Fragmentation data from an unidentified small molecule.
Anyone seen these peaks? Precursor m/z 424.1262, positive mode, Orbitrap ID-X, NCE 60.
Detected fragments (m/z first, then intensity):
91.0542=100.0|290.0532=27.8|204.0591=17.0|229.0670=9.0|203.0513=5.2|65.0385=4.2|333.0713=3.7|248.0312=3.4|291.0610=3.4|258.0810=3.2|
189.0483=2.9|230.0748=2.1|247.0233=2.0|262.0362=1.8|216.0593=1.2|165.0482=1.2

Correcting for [M+H]+, the parent compound comes out at 424.1262 - 1.0073 = 423.1189 Da.
Only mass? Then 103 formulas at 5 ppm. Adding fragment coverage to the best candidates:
C15H20F3N5O4S +0.3 ppm, 99%
C21H21N5OS2 +0.4 ppm, 100%
C16H24F2N3O4PS -0.9 ppm, 99%
The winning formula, C21H21N5OS2, shows a +0.4 ppm deviation and RDBE 14.
Reading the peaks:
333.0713 C14H15N5OS2+, loss of C7H7
290.0532 C12H12N5S2+, loss of C9H10O
258.0810 C12H12N5S+, loss of C9H10OS
204.0591 C10H10N3S+, loss of C11H12N2OS
91.0542 C7H7+, loss of C14H15N5OS2; benzyl/tropylium
Formula C21H21N5OS2 - structure c12c(C)cc(C)nc1sc(-c1nnc(SCC(C)=O)n1Cc1ccccc1)c2N.
